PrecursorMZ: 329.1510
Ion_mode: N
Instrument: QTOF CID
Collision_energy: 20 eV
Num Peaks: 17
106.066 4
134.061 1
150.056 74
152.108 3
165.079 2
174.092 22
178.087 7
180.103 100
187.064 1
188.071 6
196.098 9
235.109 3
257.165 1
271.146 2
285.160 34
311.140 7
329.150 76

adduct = [M-H]-
neutral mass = 330.1580
precursor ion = C18H21N2O4-
formula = C18H22N2O4
rdbe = 9
smiles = O=C(O)CN(C(=O)C1CC(=O)N(C2CCCC2)C1)c1ccccc1
